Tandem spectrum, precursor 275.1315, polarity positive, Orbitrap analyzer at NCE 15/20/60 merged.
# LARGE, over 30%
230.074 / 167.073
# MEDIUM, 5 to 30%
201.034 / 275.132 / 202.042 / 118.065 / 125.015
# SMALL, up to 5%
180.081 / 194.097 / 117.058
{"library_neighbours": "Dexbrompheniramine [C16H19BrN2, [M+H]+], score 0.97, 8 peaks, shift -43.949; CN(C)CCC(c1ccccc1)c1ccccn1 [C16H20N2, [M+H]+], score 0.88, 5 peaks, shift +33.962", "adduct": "[M+H]+", "formula": "C16H19ClN2", "fragments": "230.074 C14H13ClN+, 201.034 C12H8ClN+, 167.073 C12H9N+", "rdbe": "8", "groups": "tertiary amine; benzene ring; pyridine; aryl chloride", "smiles": "CN(C)CCC(c1ccc(Cl)cc1)c1ccccn1", "name": "Dexchlorpheniramine"}
